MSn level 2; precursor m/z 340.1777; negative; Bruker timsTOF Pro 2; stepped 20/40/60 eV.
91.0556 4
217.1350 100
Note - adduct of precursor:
[M-H]-
Predicted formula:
C18H23N5O2
Enter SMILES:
c1nn(C)cc1NC(=O)N1CCC(NC(=O)c2ccccc2C)CC1
